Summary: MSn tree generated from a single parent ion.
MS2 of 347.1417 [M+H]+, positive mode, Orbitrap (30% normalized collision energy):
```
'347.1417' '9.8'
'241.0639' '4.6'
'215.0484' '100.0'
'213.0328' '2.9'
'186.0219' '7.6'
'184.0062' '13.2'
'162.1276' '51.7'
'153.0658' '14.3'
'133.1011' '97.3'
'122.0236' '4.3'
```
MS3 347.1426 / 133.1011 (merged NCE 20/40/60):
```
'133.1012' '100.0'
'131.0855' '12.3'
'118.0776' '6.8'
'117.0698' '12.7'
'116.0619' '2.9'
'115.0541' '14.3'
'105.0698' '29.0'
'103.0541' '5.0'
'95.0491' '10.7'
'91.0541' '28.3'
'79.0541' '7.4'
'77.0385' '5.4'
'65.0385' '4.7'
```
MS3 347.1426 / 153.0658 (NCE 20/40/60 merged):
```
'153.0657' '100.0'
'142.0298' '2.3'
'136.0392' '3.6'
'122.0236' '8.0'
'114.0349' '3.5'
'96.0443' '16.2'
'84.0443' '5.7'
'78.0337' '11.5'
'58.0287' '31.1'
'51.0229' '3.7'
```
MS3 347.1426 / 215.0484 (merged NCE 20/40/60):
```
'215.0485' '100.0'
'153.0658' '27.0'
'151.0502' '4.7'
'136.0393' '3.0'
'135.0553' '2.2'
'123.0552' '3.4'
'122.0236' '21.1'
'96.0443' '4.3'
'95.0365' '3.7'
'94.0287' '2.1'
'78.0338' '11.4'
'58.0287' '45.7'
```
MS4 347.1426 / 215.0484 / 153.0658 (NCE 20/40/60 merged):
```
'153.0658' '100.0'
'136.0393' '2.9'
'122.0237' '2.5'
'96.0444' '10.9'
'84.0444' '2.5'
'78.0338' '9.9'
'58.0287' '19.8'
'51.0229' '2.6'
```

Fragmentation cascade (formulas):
C18H23N2O3S+, minus C8H10N2O3S gives C10H13+
C18H23N2O3S+, minus C10H12 gives C8H11N2O3S+, minus CH2OS gives C7H9N2O2+
formula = C18H22N2O3S
smiles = c1c(C)ccc(C)c1C(C)N(C)C(=O)c1ccc(S(C)(=O)=O)nc1
